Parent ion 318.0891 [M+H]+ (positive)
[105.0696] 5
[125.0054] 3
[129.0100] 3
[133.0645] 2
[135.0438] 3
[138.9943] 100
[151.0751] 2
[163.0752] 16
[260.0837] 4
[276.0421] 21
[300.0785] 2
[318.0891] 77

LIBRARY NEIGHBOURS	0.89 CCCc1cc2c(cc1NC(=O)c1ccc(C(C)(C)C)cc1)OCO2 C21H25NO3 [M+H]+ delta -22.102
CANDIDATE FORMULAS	C17H16ClNO3 (-0.1 ppm), C12H16ClF4NO2 (+4.0 ppm), C13H17F2N3S2 (-4.3 ppm); 29 CHNOPSFCl formulas within 5 ppm
FORMULA	C17H16ClNO3
PRECURSOR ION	C17H17ClNO3+
DIAGNOSTIC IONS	135.0438 = methylenedioxybenzyl or methoxybenzoyl
SMILES	CCCc1cc2c(cc1NC(=O)c1ccccc1Cl)OCO2
INSTRUMENT	Orbitrap ID-X
COLLISION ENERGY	merged NCE 20/30/60
